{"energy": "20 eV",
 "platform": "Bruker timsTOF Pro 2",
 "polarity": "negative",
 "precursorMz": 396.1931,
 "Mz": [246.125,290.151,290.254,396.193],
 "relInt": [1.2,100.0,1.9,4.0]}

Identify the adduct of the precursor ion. [M-H]-. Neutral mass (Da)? 397.2002. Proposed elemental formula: C22H27N3O4. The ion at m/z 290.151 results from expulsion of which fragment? C7H6O. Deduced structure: CC1Cc2c(C(=O)N3Cc4ccccc4OC4(CCOCC4)C3)n[nH]c2C(C)O1.
